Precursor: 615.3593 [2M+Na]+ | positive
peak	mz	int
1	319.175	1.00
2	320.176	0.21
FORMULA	C14H24N4O3
INSTRUMENT	Bruker timsTOF Pro 2
COLLISION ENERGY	60 eV
CCS	262.2
